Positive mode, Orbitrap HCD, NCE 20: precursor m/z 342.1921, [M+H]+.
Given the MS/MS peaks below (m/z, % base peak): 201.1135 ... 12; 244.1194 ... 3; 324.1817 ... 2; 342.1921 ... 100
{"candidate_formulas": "C18H23N5O2 (-1.0 ppm), C13H24ClN9 (+1.5 ppm), C10H25ClFN9O (-1.9 ppm), C13H23F4N5O (+2.8 ppm), C15H29F2NO3S (+3.5 ppm); 16 CHNOPSFCl formulas within 5 ppm", "formula": "C18H23N5O2", "rdbe": "10", "smiles": "O=C(NC1CCC(O)CC1)N1CCn2c(nnc2-c2ccccc2)C1"}
